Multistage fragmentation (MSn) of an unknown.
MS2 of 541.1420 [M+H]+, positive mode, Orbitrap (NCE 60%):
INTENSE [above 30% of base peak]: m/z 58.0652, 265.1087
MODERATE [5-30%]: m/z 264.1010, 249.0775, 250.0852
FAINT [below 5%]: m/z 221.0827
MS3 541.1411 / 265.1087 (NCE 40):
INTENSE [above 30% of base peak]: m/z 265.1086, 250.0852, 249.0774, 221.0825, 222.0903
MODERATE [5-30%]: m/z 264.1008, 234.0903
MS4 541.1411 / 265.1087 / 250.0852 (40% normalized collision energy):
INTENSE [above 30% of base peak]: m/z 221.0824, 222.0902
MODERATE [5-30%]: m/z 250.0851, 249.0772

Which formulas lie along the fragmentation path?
C25H26ClN6O4S+, minus C10H13ClN2O3S gives C15H13N4O+, minus CH3 gives C14H10N4O+
Molecular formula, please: C25H25ClN6O4S
Compound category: Amino acids, peptides, and analogues
Predicted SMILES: COc1ccc(Cl)c(Nc2nc3ccccc3nc2NS(=O)(=O)c2cccc(NC(=O)C(C)(C)N)c2)c1
What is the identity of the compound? Pilaralisib
